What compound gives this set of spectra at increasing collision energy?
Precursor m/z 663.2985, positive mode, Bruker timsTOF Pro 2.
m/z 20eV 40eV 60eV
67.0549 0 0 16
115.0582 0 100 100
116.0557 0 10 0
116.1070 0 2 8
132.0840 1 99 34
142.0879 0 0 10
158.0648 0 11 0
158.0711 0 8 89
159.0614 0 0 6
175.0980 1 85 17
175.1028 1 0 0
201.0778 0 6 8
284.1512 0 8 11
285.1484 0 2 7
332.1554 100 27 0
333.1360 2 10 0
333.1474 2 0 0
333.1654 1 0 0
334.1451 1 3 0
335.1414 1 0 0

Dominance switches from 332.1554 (C16H22N5OS+) to 115.0582 (C6H11S+) across the collision energy range.
ADDUCT	[2M+H]+
FORMULA	C16H21N5OS
SMILES	c1c(CNC(=O)NC2CCCC2SC)cccc1-n1cncn1
